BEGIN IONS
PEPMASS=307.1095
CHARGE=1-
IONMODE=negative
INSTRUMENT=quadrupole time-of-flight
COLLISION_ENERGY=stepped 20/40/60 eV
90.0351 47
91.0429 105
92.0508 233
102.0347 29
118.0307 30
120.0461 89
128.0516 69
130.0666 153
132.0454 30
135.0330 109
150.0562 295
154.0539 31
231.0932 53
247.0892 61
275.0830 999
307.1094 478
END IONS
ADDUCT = [M-H]-
FRAGMENTS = 275.0830 C17H11N2O2-, 150.0562 C8H8NO2-, 135.0330 C7H5NO2-, 130.0666 C9H8N-, 92.0508 C6H6N-
FORMULA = C18H16N2O3
RDBE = 12
CLASS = Benzene and substituted derivatives
GROUPS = ester; amide; methoxy; benzene ring; indole
SMILES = COC(=O)c1ccccc1NC(=O)Cc1c[nH]c2ccccc12
